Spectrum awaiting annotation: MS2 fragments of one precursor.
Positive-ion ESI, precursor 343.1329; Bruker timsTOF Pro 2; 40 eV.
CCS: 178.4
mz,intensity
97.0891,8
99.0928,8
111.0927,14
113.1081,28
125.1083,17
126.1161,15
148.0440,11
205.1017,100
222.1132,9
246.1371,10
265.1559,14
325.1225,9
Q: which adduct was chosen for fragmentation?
[M+H]+
Q: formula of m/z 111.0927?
C6H11N2+
Loss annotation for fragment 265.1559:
CH2O2S
Which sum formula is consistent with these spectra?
C15H22N2O5S
Groups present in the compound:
carboxylic acid, tertiary amine, sulfonamide, benzene ring
Which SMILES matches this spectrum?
CS(=O)(=O)N1CCCN(CCOc2cccc(C(=O)O)c2)CC1
